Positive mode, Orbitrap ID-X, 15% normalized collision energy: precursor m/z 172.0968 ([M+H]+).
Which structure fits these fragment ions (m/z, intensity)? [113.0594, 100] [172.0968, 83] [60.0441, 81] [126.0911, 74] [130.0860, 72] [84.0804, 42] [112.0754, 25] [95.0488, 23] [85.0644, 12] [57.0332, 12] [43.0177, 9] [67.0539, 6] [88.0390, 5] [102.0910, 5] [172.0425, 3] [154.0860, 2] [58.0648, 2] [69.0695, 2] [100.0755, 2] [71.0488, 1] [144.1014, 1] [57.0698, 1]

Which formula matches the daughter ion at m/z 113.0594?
C6H9O2+
Can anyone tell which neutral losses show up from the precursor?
CH2O2 (formic acid (or H2O + CO)) to 126.0911
Suggest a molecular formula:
C8H13NO3
Identify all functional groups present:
carboxylic acid, amide
What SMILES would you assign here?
CC(=O)NC(C)(C(=O)O)C1CC1
